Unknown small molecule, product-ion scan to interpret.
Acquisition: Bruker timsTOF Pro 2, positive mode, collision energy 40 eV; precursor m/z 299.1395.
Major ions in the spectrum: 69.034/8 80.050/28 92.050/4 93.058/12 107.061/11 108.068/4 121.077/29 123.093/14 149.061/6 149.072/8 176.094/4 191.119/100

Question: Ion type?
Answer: [M+H]+
Question: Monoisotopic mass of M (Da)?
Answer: 298.1317
Question: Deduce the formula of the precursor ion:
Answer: C17H19N2O3+
Question: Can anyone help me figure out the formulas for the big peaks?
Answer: 191.119 C11H15N2O+; 121.077 C7H9N2+; 80.050 C5H6N+
Question: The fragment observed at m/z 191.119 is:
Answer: C11H15N2O+
Question: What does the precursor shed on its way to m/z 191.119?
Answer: C6H4O2
Question: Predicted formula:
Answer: C17H18N2O3
Question: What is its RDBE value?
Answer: 10
Question: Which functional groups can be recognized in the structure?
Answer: amide; benzene ring; pyridine
Question: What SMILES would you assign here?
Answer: CC1Oc2ccccc2OC1C(=O)N(C)Cc1ccncc1
